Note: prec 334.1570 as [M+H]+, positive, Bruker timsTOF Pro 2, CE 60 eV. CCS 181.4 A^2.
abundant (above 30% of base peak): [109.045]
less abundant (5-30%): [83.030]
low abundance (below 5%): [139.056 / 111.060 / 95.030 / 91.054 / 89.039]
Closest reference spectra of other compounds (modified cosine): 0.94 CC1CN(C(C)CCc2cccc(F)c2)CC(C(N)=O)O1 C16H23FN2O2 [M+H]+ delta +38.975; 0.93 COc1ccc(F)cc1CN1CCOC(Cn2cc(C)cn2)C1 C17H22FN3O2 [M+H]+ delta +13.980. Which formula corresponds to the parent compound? C17H20FN3O3. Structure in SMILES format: C1CN(C(=O)c2cc(C)no2)CCN1Cc1cc(F)ccc1OC.
